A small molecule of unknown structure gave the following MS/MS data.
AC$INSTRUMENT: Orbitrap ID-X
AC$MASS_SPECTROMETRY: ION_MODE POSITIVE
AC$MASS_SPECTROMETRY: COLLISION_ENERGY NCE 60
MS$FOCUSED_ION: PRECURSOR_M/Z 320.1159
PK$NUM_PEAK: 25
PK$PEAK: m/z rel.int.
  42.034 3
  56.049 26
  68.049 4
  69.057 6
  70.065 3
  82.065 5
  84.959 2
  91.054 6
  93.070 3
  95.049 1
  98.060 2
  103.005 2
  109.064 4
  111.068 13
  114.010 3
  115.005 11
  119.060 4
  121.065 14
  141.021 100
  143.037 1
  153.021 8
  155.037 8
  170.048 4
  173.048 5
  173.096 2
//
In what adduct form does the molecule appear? [M+H]+
What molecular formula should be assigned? C16H18ClN3O2
Detected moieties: amide; benzene ring; pyrazole; aryl chloride
Connectivity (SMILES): Cc1cccc(OCC(=O)N2CC(Cn3cc(Cl)cn3)C2)c1
Best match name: 1-{3-[(4-chloro-1H-pyrazol-1-yl)methyl]azetidin-1-yl}-2-(3-methylphenoxy)ethan-1-one
